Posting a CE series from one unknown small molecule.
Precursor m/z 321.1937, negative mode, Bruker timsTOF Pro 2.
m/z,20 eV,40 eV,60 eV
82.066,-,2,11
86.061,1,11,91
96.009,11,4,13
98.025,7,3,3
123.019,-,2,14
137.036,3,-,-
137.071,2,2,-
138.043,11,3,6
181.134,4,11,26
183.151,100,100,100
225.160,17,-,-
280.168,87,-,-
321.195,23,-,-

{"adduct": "[M-H]-", "fragments": "280.168 C14H22N3O3-, 183.151 C10H19N2O-, 181.134 C10H17N2O-, 138.043 C6H6N2O2-, 123.019 C5H3N2O2-, 86.061 C4H8NO-, 82.066 C5H8N-", "formula": "C16H26N4O3", "smiles": "C(NC(=O)C(C)C)C1CCCN(C(=O)Nc2c(C)noc2C)C1"}
